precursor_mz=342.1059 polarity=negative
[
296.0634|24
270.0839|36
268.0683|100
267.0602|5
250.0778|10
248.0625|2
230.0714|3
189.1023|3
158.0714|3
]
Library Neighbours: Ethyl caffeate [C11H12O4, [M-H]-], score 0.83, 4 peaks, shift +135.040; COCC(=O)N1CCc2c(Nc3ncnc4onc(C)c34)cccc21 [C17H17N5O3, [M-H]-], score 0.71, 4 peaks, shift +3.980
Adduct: [M-H]-
Neutral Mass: 343.1132
Formula: C18H15F2N3O2
Rdbe: 12
Groups: ester, aniline nitrogen, benzene ring, pyridine, aryl fluoride
Smiles: CCOC(=O)c1cnc2nc(C)ccc2c1Nc1ccc(F)c(F)c1
Instrument: Orbitrap ID-X
Collision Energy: NCE 60%
